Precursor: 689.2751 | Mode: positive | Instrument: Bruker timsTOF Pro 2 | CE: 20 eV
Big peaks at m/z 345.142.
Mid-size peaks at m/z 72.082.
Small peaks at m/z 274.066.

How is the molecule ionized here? [2M+H]+. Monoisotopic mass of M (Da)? 344.1336. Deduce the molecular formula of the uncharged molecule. C19H18F2N2O2. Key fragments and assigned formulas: 72.082 C4H10N+. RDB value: 11. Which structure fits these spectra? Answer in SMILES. Cc1cccc(NC(=O)c2cc(F)cc(F)c2)c1C(=O)N1CCCC1.
